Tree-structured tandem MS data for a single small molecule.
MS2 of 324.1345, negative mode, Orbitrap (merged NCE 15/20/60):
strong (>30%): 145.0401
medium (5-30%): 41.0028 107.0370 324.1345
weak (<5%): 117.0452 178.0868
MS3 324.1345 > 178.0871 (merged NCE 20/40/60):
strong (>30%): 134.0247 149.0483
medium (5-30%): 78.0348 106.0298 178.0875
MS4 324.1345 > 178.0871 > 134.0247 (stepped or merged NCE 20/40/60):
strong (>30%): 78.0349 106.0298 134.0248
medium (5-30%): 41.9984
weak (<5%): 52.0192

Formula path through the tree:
C18H18N3O3- -(C8H6N2O)-> C10H12NO2- -(C3H8)-> C7H4NO2-
Precursor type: [M-H]-
What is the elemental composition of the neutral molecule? C18H19N3O3
Please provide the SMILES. CCOc1ccc(NC(=O)CC2Nc3ccccc3NC2=O)cc1
